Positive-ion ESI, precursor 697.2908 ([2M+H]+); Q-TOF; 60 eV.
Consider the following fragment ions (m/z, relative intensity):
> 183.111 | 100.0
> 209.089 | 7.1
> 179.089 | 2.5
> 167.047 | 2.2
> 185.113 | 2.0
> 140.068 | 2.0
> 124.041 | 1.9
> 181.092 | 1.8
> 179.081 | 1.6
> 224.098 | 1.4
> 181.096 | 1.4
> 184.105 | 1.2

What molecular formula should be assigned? C14H19F3N4O3. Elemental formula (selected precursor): C28H39F6N8O6+. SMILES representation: NC(=O)c1ccc(CNC(=O)N2CCN(C(C)C(F)(F)F)CC2)o1.
